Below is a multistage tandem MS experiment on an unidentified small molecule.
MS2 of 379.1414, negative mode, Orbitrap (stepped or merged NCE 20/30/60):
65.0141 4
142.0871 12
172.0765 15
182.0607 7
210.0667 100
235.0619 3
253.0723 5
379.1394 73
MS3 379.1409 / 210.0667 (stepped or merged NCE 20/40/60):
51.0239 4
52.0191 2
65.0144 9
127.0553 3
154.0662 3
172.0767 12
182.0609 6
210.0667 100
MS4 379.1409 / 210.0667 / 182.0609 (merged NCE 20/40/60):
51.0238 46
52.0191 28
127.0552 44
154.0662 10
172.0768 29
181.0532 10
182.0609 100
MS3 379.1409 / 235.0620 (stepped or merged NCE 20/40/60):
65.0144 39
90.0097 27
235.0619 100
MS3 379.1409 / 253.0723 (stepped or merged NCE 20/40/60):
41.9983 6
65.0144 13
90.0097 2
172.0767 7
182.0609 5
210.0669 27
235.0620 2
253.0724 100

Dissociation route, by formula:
C20H19N4O4-, minus C8H11NO3 gives C12H8N3O-, minus N2 gives C12H8NO-
C20H19N4O4-, minus C7H12O3 gives C13H7N4O-
C20H19N4O4-, minus C7H10O2 gives C13H9N4O2-
adduct	[M-H]-
formula	C20H20N4O4
smiles	O=C(NC1CCCCC1C(=O)O)c1c[nH]n2c(=O)cc(-c3ccccc3)nc12
